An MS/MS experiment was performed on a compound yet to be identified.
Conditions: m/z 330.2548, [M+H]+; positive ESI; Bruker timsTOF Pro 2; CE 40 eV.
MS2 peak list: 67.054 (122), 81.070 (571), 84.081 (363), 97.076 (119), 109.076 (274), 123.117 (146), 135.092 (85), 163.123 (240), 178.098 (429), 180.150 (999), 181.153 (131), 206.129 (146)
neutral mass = 329.2467
precursor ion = C20H32N3O+
fragments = 206.129 C11H16N3O+, 180.150 C10H18N3+, 178.098 C9H12N3O+, 163.123 C10H15N2+, 123.117 C9H15+, 109.076 C6H9N2+, 84.081 C5H10N+, 81.070 C6H9+
diagnostic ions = 84.081 = tetrahydropyridinium (piperidine type)
formula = C20H31N3O
rdbe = 7
groups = amide, piperidine, pyrazole
smiles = CCn1cc(C2CCN(C(=O)C3CCC4(CCC4)CC3)CC2)cn1
name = 4-(1-ethyl-1H-pyrazol-4-yl)-1-{spiro[3.5]nonane-7-carbonyl}piperidine
